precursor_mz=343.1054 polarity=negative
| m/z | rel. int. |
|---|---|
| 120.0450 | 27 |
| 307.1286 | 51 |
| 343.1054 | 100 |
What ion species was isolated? [M+Cl]-. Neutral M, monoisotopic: 308.1372. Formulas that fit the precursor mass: C10H20F4N2O4 (+0.3 ppm), C9H21N6O4P (-0.6 ppm), C18H25ClS (-1.8 ppm), C15H20N2O5 (-4.0 ppm); 15 CHNOPSFCl formulas within 5 ppm. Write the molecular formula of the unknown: C15H20N2O5. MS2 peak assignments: 307.1286 C15H19N2O5-, 120.0450 C7H6NO-. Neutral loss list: ClH (hydrogen chloride) to 307.1286. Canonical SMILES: COCCC(C)(O)CNC(=O)Cn1c(=O)oc2ccccc21. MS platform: Orbitrap ID-X. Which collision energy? NCE 15/20/60 merged.
